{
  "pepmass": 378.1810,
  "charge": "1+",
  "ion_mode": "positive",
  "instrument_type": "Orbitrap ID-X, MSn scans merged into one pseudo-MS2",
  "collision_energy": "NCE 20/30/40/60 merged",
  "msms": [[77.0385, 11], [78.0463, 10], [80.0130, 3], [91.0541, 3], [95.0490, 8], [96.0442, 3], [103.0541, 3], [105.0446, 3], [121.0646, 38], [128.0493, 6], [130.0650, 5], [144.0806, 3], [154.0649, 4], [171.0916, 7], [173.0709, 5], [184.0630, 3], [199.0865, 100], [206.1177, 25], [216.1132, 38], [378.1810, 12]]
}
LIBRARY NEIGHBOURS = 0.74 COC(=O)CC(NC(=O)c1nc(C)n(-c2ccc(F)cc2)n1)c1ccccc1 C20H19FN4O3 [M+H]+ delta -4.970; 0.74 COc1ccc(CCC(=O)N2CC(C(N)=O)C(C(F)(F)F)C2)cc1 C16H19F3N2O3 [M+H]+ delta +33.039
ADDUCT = [M+H]+
CANDIDATE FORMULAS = C22H23N3O3 (-0.6 ppm), C15H28F4NO3P (-1.5 ppm), C11H28FN5O6S (-1.9 ppm); 33 CHNOPSFCl formulas within 5 ppm
FORMULA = C22H23N3O3
FRAGMENTS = 216.1132 C12H14N3O+, 206.1177 C12H16NO2+, 199.0865 C12H11N2O+, 171.0916 C11H11N2+, 121.0646 C8H9O+, 95.0490 C6H7O+, 78.0463 C6H6+, 77.0385 C6H5+
DIAGNOSTIC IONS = 121.0646 = methoxybenzyl, 77.0385 = phenyl
GROUPS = amide, methoxy, benzene ring
SMILES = COc1ccc(CCC(=O)NCCn2nc(-c3ccccc3)ccc2=O)cc1
